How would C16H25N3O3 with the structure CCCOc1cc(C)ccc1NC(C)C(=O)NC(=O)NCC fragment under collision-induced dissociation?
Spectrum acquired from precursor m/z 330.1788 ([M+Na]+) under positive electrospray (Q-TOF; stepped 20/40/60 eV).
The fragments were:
134.059 | 3.1%; 150.092 | 12.1% C9H12NO+; 192.138 | 13.8% C12H18NO+; 214.122 | 35.0%; 215.129 | 3.9% C12H18NNaO+; 285.122 | 100.0% C14H18N2NaO3+; 330.179 | 33.5% C16H25N3NaO3+
CCS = 190.1
